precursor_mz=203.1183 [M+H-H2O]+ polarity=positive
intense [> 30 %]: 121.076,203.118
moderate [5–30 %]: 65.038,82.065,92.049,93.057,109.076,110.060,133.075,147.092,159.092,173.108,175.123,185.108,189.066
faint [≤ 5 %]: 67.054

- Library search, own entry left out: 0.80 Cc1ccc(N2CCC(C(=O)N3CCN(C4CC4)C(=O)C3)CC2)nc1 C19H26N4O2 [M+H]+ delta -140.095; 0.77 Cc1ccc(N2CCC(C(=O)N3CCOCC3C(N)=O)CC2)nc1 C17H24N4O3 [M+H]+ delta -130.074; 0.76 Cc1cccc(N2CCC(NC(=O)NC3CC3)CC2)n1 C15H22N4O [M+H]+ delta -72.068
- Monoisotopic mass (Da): 220.1212
- What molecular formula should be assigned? C12H16N2O2
- Determine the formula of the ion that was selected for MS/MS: C12H15N2O+
- Note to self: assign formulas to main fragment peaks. 185.108 C12H13N2+; 175.123 C11H15N2+; 173.108 C11H13N2+; 147.092 C9H11N2+; 121.076 C7H9N2+; 110.060 C6H8NO+; 109.076 C6H9N2+; 65.038 C5H5+
- Does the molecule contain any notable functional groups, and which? carboxylic acid, pyridine, piperidine
- Compound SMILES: Cc1ccc(N2CCC(C(=O)O)CC2)nc1
- Name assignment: 1-(5-methylpyridin-2-yl)piperidine-4-carboxylic acid
- Instrument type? Orbitrap ID-X
- CE: merged NCE 20/30/60
